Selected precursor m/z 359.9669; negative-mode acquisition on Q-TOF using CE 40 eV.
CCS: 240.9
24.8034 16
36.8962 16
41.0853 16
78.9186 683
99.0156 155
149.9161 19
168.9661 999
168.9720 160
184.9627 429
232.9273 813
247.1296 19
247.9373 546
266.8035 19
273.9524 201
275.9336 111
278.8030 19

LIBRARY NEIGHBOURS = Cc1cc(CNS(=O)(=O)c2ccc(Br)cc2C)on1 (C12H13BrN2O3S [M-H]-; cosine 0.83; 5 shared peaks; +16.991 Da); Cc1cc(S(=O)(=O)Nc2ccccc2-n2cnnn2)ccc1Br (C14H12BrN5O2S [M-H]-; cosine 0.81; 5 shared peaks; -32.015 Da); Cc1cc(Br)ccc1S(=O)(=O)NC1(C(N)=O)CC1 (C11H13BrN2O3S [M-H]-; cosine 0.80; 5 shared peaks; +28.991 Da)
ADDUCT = [M-H]-
NEUTRAL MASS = 360.9732
FORMULA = C11H12BrN3O4S
FRAGMENTS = 273.9524 C9H9BrNO2S-, 247.9373 C7H7BrNO2S-, 232.9273 C7H6BrO2S-, 168.9661 C7H6Br-, 78.9186 Br-
NAME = 4-bromo-3-methyl-N-[2-(5-oxo-2,5-dihydro-1,2,4-oxadiazol-3-yl)ethyl]benzene-1-sulfonamide
SMILES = Cc1cc(S(=O)(=O)NCCc2nc(=O)o[nH]2)ccc1Br
